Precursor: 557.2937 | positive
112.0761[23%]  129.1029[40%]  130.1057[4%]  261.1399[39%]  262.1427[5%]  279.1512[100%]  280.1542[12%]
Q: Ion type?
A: [2M+H]+
Q: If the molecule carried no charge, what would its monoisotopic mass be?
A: 278.1431
Q: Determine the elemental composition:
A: C15H19FN2O2
Q: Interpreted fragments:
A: 261.1399 C15H18FN2O+; 129.1029 C6H13N2O+; 112.0761 C6H10NO+
Q: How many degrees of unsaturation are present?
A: 7
Q: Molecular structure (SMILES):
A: CC1(CNC(=O)CCc2ccc(F)cc2)CCC(=O)N1
Q: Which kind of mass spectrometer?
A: Bruker timsTOF Pro 2
Q: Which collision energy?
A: 40 eV
Q: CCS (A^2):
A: 224.6
